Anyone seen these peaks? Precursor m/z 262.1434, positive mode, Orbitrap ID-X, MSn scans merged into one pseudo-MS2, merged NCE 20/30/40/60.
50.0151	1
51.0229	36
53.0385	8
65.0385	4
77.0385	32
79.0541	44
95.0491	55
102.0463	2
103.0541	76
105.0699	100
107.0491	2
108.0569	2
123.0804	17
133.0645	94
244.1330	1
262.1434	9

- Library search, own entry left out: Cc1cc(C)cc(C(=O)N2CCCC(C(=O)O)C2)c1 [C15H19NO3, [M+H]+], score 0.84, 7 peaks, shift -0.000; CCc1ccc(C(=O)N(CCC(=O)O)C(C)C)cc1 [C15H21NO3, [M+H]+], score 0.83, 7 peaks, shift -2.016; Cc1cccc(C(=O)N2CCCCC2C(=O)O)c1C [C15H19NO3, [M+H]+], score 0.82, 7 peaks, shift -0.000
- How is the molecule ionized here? [M+H]+
- Proposed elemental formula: C15H19NO3
- Which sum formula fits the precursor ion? C15H20NO3+
- Which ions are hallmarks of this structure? 77.0385 = phenyl
- What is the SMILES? Cc1cccc(C)c1C(=O)N1CCCC(C(=O)O)C1
